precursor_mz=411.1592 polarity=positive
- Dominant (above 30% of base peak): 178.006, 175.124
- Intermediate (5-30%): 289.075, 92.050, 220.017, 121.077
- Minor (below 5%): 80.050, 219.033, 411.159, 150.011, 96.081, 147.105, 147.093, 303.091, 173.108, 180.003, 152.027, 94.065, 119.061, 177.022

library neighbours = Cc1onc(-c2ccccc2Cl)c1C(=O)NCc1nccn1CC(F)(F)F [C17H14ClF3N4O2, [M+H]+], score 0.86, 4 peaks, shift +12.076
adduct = [M+H]+
candidate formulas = C22H23ClN4O2 (+2.4 ppm), C16H22N6O7 (-7.5 ppm), C13H22F3N8O2P (-8.8 ppm); 169 CHNOPSFCl formulas within 10 ppm
formula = C22H23ClN4O2
rdbe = 13
smiles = Cc1onc(-c2ccccc2Cl)c1C(=O)NC1CCN(Cc2ccncc2)CC1
name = 3-(2-chlorophenyl)-5-methyl-N-{1-[(pyridin-4-yl)methyl]piperidin-4-yl}-1,2-oxazole-4-carboxamide
instrument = Bruker timsTOF Pro 2
collision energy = 40 eV
ccs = 196.1
